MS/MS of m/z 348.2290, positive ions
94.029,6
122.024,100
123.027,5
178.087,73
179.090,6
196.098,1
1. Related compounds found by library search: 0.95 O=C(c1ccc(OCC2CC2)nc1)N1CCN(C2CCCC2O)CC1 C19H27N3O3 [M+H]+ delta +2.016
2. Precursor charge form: [M+H]+
3. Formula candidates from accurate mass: C12H29N9OS (+0.4 ppm), C19H29N3O3 (+2.4 ppm), C9H27F2N9O3 (+3.5 ppm), C17H26FN7 (-4.7 ppm); 19 CHNOPSFCl formulas within 10 ppm
4. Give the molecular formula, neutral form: C19H29N3O3
5. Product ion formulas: 178.087 C10H12NO2+; 122.024 C6H4NO2+; 94.029 C5H4NO+
6. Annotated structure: CC(C)Cn1cccc(C(=O)N2CC(=O)N(C(C)C)C(C)(C)C2)c1=O
7. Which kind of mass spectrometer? Bruker timsTOF Pro 2
8. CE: 40 eV
9. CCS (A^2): 187.3
